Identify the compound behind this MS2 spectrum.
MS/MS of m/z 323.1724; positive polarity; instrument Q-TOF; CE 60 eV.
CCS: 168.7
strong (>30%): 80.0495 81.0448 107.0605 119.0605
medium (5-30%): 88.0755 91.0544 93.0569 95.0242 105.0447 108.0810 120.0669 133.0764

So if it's [M+H]+, the molecule itself is 323.1724 - 1.0073 = 322.1651 Da.
Even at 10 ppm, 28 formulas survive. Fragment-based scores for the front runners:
C16H18N8 -1.0 ppm, 96%
C15H22N4O4 +3.2 ppm, 100%
C13H19FN8O -4.5 ppm, 96%
C15H23ClN6 -6.7 ppm, 96%
C20H22N2O2 -9.3 ppm, 96%
Preferred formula C15H22N4O4 -- +3.2 ppm, RDBE 7, strongest fragment support.
Interpreting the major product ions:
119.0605 C7H7N2+, loss of C8H16N2O4
107.0605 C6H7N2+, loss of C9H16N2O4
105.0447 C6H5N2+, loss of C9H18N2O4
95.0242 C4H3N2O+, loss of C11H20N2O3
93.0569 C6H7N+, loss of C9H16N3O4
81.0448 C4H5N2+, loss of C11H18N2O4
80.0495 C5H6N+, loss of C10H17N3O4
Compound: 3-(2-methoxyethyl)-1-[(2R,3R)-2-(1H-pyrazol-4-yl)oxane-3-carbonyl]imidazolidin-4-one. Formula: C15H22N4O4. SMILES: COCCN1CN(C(=O)C2CCCOC2c2cn[nH]c2)CC1=O.
